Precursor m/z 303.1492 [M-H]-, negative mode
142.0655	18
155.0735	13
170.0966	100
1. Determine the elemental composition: C20H20N2O
2. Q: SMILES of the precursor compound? Cc1[nH]c2ccccc2c1C1CCC(=O)N1Cc1ccccc1
3. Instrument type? Orbitrap ID-X
4. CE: 60% (normalized)
